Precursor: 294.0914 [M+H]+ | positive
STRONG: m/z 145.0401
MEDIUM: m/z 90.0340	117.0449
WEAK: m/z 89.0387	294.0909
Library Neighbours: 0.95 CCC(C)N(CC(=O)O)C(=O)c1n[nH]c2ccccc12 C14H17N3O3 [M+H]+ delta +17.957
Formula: C13H15N3O3S
Fragments: 145.0401 C8H5N2O+, 117.0449 C7H5N2+
Smiles: CC1CN(C(=O)c2n[nH]c3ccccc23)CCS1(=O)=O
Instrument: Bruker timsTOF Pro 2
Collision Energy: 20/40/60 eV combined
Ccs: 165.2
